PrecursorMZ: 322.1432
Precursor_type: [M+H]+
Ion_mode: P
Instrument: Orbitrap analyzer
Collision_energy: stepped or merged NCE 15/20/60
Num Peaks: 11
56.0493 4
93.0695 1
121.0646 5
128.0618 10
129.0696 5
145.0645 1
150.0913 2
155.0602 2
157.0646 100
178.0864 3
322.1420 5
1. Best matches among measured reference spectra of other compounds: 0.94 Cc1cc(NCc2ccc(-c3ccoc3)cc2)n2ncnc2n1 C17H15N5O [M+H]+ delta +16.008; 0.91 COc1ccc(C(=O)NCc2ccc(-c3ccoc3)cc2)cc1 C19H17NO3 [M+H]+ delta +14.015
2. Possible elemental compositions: C12H23N3O5S (+0.3 ppm), C18H21F2NS (-1.1 ppm), C20H19NO3 (-1.8 ppm), C13H25ClN3O2P (-4.3 ppm), C15H22F3NOS (-4.7 ppm); 21 CHNOPSFCl formulas within 5 ppm
3. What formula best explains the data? C20H19NO3
4. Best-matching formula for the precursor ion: C20H20NO3+
5. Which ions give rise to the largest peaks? 178.0864 C10H12NO2+; 157.0646 C11H9O+; 129.0696 C10H9+; 128.0618 C10H8+; 121.0646 C8H9O+; 56.0493 C3H6N+
6. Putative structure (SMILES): CC(Oc1ccccc1)C(=O)NCc1ccc(-c2ccoc2)cc1
7. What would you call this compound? N-(4-(furan-3-yl)benzyl)-2-phenoxypropanamide
